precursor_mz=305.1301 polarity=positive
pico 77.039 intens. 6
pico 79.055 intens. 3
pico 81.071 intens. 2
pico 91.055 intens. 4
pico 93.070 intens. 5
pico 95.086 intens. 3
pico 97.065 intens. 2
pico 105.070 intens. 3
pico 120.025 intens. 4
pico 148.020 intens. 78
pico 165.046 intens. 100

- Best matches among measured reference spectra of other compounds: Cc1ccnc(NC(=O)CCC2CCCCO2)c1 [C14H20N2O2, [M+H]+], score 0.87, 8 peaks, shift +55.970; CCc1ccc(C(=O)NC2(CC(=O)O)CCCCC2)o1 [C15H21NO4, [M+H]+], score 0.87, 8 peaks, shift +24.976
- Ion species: [M+H]+
- Exact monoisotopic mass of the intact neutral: 304.1223
- Empirical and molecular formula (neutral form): C16H17FN2O3
- Calculated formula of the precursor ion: C16H18FN2O3+
- Main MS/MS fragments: 165.046 C8H6FN2O+; 148.020 C8H3FNO+; 120.025 C7H3FN+; 93.070 C7H9+; 91.055 C7H7+
- Inferred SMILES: N#Cc1c(F)cccc1C(=O)NC1CC(O)C12CCOCC2
- Instrument: Bruker timsTOF Pro 2
- CE: 40 eV
- Collision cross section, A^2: 162.9
